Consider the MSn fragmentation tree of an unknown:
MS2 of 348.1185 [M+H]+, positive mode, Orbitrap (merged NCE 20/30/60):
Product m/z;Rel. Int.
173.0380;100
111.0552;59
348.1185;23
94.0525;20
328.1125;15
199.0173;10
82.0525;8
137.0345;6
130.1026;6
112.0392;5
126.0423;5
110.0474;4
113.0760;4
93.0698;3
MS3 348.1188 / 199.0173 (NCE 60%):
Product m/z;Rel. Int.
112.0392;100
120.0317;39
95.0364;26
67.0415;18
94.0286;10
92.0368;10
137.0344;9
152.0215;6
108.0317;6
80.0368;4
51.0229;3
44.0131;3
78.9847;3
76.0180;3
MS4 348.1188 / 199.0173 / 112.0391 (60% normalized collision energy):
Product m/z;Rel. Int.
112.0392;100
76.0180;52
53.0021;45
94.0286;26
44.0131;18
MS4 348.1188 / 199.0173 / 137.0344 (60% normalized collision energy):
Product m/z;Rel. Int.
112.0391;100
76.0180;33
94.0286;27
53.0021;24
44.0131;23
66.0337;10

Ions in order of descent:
C14H20F2N3O3S+, minus C7H13F2N gives C7H7N2O3S+, minus CH2OS gives C6H5N2O2+
- Formula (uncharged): C14H19F2N3O3S
- Any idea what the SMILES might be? CS(=O)(=O)c1ccnc(NC(=O)NCCC2CCC(F)(F)C2)c1
